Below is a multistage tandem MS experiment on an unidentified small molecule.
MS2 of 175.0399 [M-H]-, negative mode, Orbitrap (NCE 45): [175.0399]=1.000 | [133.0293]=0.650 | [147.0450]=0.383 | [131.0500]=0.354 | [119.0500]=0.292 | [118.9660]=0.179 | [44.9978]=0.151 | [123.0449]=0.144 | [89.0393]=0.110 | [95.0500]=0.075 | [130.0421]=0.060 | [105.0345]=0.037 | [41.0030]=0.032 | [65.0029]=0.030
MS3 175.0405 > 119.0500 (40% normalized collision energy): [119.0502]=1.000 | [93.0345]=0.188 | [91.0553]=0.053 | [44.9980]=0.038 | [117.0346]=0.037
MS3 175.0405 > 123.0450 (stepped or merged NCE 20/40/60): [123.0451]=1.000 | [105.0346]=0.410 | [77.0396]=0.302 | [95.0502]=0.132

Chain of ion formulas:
C10H7O3- -(C2O2)-> C8H7O-
C10H7O3- -(C3O)-> C7H7O2-
FORMULA	C10H8O3
NP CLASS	Shikimates and Phenylpropanoids / Coumarins / Simple coumarins
SMILES	Cc1cc(=O)oc2cc(O)ccc12
NAME	4-methylumbelliferone
REPORTED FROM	Ferula fukanensis
